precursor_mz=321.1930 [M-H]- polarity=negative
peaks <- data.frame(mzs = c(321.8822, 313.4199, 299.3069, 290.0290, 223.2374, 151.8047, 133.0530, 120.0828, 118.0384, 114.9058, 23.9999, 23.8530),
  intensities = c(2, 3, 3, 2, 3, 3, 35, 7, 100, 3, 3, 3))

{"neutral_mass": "322.2005", "candidate_formulas": "C16H26N4O3 (-0.7 ppm), C9H23FN10O2 (+4.1 ppm), C14H25F3N4O (+6.9 ppm); 18 CHNOPSFCl formulas within 10 ppm", "formula": "C16H26N4O3", "smiles": "COC1CC(c2ncn[nH]2)N(C(=O)COC2CCC(C)CC2)C1", "name": "1-[(2S,4R)-4-methoxy-2-(1H-1,2,4-triazol-5-yl)pyrrolidin-1-yl]-2-[(4-methylcyclohexyl)oxy]ethan-1-one", "instrument": "Bruker timsTOF Pro 2", "collision_energy": "40 eV", "ccs": "190.8"}
